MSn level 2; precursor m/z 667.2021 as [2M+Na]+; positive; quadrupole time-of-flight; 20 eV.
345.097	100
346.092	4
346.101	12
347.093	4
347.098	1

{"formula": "C12H17F3N4OS", "rdbe": "5"}
